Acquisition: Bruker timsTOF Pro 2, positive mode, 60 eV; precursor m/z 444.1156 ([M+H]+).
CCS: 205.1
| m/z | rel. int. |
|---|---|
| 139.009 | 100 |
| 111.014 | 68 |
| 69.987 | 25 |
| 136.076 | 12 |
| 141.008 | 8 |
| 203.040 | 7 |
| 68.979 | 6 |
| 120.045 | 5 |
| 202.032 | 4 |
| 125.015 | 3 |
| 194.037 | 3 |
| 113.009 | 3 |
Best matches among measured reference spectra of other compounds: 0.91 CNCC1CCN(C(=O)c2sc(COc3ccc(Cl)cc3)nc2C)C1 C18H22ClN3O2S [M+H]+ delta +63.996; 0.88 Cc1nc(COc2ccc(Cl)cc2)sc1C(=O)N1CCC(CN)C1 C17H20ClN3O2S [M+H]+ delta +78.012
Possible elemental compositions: C17H25ClF2NO6P (+1.6 ppm), C22H22ClN3O3S (+2.9 ppm), C18H26N3O4PS2 (-4.3 ppm), C14H29Cl2F2N3O2S2 (+8.3 ppm), C18H24Cl2N5O2P (+8.7 ppm); 282 CHNOPSFCl formulas within 10 ppm
Q: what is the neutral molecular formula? C22H22ClN3O3S
Which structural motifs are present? amide; phenol; aniline nitrogen; benzene ring; piperazine; thiazole; aryl chloride
Compound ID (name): 4-(4-{2-[(4-chlorophenoxy)methyl]-4-methyl-1,3-thiazole-5-carbonyl}piperazin-1-yl)phenol
Structure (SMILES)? c1cc(N2CCN(C(=O)c3sc(COc4ccc(Cl)cc4)nc3C)CC2)ccc1O
